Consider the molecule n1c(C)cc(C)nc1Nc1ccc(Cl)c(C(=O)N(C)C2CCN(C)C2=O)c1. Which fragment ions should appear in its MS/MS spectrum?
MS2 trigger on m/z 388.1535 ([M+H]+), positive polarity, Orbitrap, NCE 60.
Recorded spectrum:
121.065   5, 167.024   6, 196.087   12, 197.095   56, 217.040   22, 224.082   6, 232.064   100, 260.059   7
